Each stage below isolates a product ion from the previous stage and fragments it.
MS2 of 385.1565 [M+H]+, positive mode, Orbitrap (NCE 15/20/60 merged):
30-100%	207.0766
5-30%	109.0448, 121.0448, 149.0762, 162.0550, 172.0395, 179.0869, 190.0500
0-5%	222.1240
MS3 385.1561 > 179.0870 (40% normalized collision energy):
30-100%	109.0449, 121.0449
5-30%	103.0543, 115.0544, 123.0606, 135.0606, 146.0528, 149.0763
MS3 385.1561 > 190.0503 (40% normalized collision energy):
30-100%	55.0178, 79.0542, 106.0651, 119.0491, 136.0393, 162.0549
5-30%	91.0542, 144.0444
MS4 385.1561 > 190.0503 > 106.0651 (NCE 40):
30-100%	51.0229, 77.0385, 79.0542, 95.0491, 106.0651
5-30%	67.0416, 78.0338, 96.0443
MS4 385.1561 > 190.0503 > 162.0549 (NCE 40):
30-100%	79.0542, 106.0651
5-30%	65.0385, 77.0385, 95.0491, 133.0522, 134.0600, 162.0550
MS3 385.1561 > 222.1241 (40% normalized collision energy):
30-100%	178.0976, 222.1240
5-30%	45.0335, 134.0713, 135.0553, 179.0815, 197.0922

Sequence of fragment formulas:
C21H22FN2O4+ -(C10H10N2O3)-> C11H12FO+
C21H22FN2O4+ -(C11H14FNO)-> C10H8NO3+ -(C3O3)-> C7H8N+
C21H22FN2O4+ -(C11H14FNO)-> C10H8NO3+ -(CO)-> C9H8NO2+
Formula: C21H21FN2O4
Smiles: CC1Oc2c(cccc2C(=O)NC2(c3ccc(F)cc3)CCOCC2)NC1=O
